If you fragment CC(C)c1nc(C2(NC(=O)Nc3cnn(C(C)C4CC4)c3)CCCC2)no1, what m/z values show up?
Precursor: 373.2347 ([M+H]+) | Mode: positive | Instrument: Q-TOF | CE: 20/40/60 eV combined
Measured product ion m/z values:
ions = [
    (67.054, 9),
    (69.070, 6),
    (84.056, 33),
    (84.081, 52),
    (109.076, 33),
    (110.035, 11),
    (127.062, 7),
    (152.119, 33),
    (178.098, 6),
    (179.118, 100),
    (193.109, 5),
    (195.124, 4),
    (196.145, 74),
    (222.124, 3),
    (261.171, 3),
    (305.172, 35),
    (373.235, 21)
]
